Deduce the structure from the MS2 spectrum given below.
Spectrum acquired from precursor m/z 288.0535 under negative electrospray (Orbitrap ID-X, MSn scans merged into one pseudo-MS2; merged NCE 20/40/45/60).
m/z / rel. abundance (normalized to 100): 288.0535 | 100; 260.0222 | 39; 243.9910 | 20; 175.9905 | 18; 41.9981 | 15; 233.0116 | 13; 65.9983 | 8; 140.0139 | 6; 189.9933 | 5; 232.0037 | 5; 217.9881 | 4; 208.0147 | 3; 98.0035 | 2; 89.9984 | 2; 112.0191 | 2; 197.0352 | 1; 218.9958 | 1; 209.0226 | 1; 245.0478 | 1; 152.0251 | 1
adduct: [M-H]-
formula: C14H12ClN3O2
smiles: O=c1nc(C2CCCN2)[nH]c2c1oc1ccc(Cl)cc12
name: 8-chloro-2-[(2S)-pyrrolidin-2-yl]-[1]benzofuro[3,2-d]pyrimidin-4-ol
